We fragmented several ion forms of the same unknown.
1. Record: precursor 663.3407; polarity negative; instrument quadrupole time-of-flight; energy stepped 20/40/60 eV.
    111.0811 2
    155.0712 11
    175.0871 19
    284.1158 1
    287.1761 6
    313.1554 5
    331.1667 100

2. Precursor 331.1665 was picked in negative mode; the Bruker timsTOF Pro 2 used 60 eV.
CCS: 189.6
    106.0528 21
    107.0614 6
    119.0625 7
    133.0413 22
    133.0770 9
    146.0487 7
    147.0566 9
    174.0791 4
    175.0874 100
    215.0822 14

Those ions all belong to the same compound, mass 332.1740 from 663.3407 as [2M-H]-, 332.1738 from 331.1665 as [M-H]-.
formula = C18H24N2O4
fragments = from the [2M-H]- precursor, 331.1667 C18H23N2O4-; 313.1554 C18H21N2O3-; 287.1761 C17H23N2O2-; 175.0871 C10H11N2O-; 155.0712 C8H11O3-
smiles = CCC(CC)(CC(=O)Nc1ccc(N2CCCC2=O)cc1)C(=O)O
